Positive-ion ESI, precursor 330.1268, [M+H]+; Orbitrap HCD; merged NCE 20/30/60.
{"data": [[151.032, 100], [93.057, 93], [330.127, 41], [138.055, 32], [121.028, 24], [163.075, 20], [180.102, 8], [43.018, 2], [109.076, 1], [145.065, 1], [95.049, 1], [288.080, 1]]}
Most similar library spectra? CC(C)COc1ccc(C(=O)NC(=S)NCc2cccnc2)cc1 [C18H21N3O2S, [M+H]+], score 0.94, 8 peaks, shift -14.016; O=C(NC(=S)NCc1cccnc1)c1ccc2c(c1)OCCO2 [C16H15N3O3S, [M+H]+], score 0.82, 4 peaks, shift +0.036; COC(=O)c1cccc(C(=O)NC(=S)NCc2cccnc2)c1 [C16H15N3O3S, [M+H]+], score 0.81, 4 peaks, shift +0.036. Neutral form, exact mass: 329.1198. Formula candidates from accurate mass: C17H19N3O2S (-0.8 ppm), C14H23ClF3NS (+1.0 ppm), C13H22ClF2NO4 (-3.1 ppm), C19H20ClNO2 (+3.8 ppm); 25 CHNOPSFCl formulas within 5 ppm. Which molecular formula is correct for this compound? C17H19N3O2S. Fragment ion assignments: 180.102 C10H14NO2+, 163.075 C10H11O2+, 151.032 C7H7N2S+, 138.055 C7H8NO2+, 121.028 C7H5O2+, 93.057 C6H7N+. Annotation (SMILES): CC(C)Oc1ccccc1C(=O)NC(=S)NCc1cccnc1.
